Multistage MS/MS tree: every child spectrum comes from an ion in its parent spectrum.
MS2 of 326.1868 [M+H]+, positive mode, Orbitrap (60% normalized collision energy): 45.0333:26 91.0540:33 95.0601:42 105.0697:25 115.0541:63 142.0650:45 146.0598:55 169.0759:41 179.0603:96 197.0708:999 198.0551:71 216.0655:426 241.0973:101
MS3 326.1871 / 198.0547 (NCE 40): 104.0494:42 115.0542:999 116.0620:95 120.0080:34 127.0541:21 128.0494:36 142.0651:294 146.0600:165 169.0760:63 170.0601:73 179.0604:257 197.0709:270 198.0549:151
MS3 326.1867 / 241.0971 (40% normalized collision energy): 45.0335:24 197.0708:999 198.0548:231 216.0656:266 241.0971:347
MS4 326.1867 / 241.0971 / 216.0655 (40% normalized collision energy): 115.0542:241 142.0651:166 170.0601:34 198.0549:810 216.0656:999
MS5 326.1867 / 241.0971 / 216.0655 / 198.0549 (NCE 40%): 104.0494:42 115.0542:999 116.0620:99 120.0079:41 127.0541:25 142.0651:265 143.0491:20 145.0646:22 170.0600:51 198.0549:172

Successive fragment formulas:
C19H24N3O2+, minus C7H16N2 gives C12H8NO2+
C19H24N3O2+, minus C5H11N gives C14H13N2O2+
{"formula": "C19H23N3O2", "smiles": "CCN(CCNC(=O)c1ccc(-c2ccccc2)[nH]c1=O)C1CC1"}
